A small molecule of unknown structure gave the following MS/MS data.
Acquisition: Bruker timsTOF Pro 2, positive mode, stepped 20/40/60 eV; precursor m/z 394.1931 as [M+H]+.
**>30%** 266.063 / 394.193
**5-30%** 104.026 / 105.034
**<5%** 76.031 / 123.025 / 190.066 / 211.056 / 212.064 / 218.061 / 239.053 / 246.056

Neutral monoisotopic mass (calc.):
393.1853
What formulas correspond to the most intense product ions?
266.063 C16H9FNO2+, 105.034 C7H5O+
Annotation, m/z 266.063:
C16H9FNO2+
m/z 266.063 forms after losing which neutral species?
C7H16N2
Are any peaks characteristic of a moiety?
105.034 = benzoyl
Top-ranked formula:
C23H24FN3O2
What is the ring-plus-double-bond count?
13
functional_groups:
amide, secondary amine, benzene ring, piperidine, aryl fluoride
Resolved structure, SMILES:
CNCC1CCCN(C(=O)c2ccccc2-c2ncc(-c3ccccc3F)o2)C1
What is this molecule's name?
[(1-{2-[5-(2-fluorophenyl)-1,3-oxazol-2-yl]benzoyl}piperidin-3-yl)methyl](methyl)amine
